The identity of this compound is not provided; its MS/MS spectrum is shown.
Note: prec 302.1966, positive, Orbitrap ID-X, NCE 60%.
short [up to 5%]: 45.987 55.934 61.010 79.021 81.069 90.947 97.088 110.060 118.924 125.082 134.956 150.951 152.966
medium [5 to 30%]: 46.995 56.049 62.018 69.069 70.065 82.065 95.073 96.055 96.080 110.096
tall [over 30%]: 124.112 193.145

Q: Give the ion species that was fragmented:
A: [M+H]+
Q: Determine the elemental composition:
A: C16H23N5O
Q: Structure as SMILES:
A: Cc1cc(OCC2CCN(CCn3nccn3)CC2)ccn1
